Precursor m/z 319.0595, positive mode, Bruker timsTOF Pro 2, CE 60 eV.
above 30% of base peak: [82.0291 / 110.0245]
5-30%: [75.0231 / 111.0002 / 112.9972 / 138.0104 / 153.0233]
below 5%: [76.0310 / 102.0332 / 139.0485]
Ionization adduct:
[M+H]+
What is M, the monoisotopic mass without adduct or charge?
318.0520
From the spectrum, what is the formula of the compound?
C14H11ClN4O3
Elucidated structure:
n1oc(CNC(=O)c2cc(C)no2)nc1-c1ccc(Cl)cc1
Compound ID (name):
N-{[3-(4-chlorophenyl)-1,2,4-oxadiazol-5-yl]methyl}-3-methyl-1,2-oxazole-5-carboxamide
